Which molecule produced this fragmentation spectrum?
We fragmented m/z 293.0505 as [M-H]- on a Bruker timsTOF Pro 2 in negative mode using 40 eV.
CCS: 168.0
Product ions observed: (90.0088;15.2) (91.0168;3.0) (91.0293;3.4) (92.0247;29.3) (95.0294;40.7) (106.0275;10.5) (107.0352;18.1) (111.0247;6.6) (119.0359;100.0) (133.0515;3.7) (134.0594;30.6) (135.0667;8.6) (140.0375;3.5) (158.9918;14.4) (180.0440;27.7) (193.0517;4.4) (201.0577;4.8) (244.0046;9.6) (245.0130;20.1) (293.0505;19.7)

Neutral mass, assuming [M-H]-: 293.0505 + 1.0073 = 294.0578 Da.
59 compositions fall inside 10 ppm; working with C12H11FN4O2S (-3.1 ppm; RDBE 9).
Product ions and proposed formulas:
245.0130 C10H5N4O2S-, loss of C2H5F
119.0359 C5H3N4-, loss of C7H7FO2S
107.0352 C4H3N4-, loss of C8H7FO2S
95.0294 C6H4F-, loss of C6H6N4O2S
92.0247 C4H2N3-, loss of C8H8FNO2S
The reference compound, CCn1ncc(C#N)c1NS(=O)(=O)c1ccccc1F, has the formula C12H11FN4O2S.
